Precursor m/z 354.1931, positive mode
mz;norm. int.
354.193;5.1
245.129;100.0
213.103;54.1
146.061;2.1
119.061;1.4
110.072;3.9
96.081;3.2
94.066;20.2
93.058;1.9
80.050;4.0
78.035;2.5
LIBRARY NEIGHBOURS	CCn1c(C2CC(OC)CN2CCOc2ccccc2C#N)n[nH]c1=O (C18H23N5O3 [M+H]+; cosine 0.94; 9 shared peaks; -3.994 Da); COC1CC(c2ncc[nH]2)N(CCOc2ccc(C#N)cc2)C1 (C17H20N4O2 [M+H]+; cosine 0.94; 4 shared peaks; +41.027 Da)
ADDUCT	[M+H]+
FORMULA	C19H23N5O2
FRAGMENTS	245.129 C14H17N2O2+, 213.103 C13H13N2O+, 94.066 C6H8N+
SMILES	COC1CC(c2nnc3n2CCC3)N(CCOc2ccccc2C#N)C1
INSTRUMENT	Bruker timsTOF Pro 2
COLLISION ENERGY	stepped 20/40/60 eV
CCS	180.2
